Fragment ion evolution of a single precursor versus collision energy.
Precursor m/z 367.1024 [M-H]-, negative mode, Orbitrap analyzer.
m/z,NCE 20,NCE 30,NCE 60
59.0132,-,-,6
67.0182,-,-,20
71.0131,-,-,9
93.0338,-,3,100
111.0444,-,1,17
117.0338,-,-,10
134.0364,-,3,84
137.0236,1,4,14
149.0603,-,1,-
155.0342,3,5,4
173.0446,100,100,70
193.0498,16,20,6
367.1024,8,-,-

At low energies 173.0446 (C7H9O5-) dominates the spectrum; 93.0338 (C6H5O-) does so at high energies.
{"fragments": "193.0498 C10H9O4-, 173.0446 C7H9O5-, 137.0236 C7H5O3-, 134.0364 C8H6O2-, 117.0338 C8H5O-, 111.0444 C6H7O2-, 93.0338 C6H5O-, 67.0182 C4H3O-", "formula": "C17H20O9", "class": "Alcohols and polyols", "name": "4-Feruloylquinic acid", "smiles": "COc1cc(C=CC(=O)OC2C(O)CC(O)(C(=O)O)CC2O)ccc1O", "reported_from": "Coffea canephora, Coffea arabica"}
